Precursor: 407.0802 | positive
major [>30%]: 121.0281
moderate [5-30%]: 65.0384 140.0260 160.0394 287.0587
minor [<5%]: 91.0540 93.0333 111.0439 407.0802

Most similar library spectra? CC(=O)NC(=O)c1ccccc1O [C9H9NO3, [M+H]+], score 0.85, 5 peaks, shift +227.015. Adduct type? [M+H]+. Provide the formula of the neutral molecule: C22H15ClN2O4. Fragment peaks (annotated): 287.0587 C15H12ClN2O2+; 160.0394 C9H6NO2+; 140.0260 C7H7ClN+; 121.0281 C7H5O2+; 93.0333 C6H5O+; 65.0384 C5H5+. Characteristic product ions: 91.0540 = benzyl/tropylium. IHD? 16. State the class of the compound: Anilides. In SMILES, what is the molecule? O=C(Nc1ccc(Cl)cc1CN1C(=O)c2ccccc2C1=O)c1ccccc1O. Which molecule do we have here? CPPHA. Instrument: Orbitrap ID-X. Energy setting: merged NCE 15/20/60.
